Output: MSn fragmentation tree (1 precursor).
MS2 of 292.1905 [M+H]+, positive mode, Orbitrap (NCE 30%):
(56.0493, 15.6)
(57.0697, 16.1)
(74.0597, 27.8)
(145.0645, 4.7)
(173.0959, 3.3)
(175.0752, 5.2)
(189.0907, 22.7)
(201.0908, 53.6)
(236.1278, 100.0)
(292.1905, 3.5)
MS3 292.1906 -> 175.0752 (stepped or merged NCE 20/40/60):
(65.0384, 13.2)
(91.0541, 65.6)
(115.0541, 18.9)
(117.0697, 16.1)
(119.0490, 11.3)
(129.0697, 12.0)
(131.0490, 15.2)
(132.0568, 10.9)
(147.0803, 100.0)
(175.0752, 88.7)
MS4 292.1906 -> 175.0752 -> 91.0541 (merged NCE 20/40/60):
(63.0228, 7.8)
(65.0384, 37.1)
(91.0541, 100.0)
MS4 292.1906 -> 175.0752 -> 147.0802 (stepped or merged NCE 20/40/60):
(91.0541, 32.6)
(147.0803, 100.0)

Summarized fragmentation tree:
C17H26NO3+ -(C6H15NO)-> C11H11O2+ -(C4H4O2)-> C7H7+
C17H26NO3+ -(C6H15NO)-> C11H11O2+ -(CO)-> C10H11O+
formula	C17H25NO3
class	Benzenoids > Tetralins
smiles	CC(C)(C)NCC(O)COc1cccc2c1CCCC2=O
name	Levobunolol
